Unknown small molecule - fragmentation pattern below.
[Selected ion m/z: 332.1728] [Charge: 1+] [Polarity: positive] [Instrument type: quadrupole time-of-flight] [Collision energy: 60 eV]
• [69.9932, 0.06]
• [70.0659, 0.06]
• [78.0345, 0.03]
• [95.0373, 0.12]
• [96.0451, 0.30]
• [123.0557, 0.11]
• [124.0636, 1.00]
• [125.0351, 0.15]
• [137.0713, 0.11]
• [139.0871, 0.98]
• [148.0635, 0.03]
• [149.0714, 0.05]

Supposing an [M+H]+ ion, M works out to 332.1728 - 1.0073 = 331.1655 Da.
Neutral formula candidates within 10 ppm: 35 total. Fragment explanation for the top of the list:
C13H22FN5O4 -0.2 ppm, 100%
C14H26N3O4P -1.7 ppm, 100%
C16H21N5O3 +3.3 ppm, 100%
C10H22N9O2P +6.4 ppm, 100%
C13H25N5O3S -6.9 ppm, 100%
Fragment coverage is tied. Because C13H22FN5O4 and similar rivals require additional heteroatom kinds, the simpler C16H21N5O3 is chosen (+3.3 ppm; RDBE 9).
Fragment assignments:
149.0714 C8H9N2O+, loss of C8H13N3O2
139.0871 C7H11N2O+, loss of C9H11N3O2
137.0713 C7H9N2O+, loss of C9H13N3O2
125.0351 C5H5N2O2+, loss of C11H17N3O
123.0557 C6H7N2O+, loss of C10H15N3O2
96.0451 C5H6NO+, loss of C11H16N4O2
70.0659 C4H8N+, loss of C12H14N4O3; pyrrolinium (proline/pyrrolidine immonium)
Substructures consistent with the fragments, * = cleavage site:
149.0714 *C(*)Oc1cccnc1N(C)C
139.0871 *Oc1cccnc1N(C)C
137.0713 *Oc1cccnc1N(C)C
125.0351 *C(=O)Nc1cc(C)on1
Pretty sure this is 3-{[2-(dimethylamino)pyridin-3-yl]oxy}-N-(5-methyl-1,2-oxazol-3-yl)pyrrolidine-1-carboxamide, C16H21N5O3, SMILES Cc1cc(NC(=O)N2CCC(Oc3cccnc3N(C)C)C2)no1.
